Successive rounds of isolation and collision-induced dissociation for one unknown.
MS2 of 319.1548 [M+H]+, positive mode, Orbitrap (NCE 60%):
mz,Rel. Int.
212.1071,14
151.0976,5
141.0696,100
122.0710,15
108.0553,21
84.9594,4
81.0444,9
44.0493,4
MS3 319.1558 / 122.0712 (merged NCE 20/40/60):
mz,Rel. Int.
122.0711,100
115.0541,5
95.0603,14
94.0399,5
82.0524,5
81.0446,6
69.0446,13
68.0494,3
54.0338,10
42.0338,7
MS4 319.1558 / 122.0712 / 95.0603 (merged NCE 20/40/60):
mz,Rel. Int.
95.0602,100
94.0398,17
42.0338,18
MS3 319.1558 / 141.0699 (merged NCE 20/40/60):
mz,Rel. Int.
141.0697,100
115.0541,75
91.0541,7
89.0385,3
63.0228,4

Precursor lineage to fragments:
C19H19N4O+, minus C13H11NO gives C6H8N3+, minus CHN gives C5H7N2+
C19H19N4O+, minus C8H10N4O gives C11H9+
Best-fit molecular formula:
C19H18N4O
Which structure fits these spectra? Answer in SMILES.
O=C(Cc1cccc2ccccc12)NCCn1ccn2nccc12
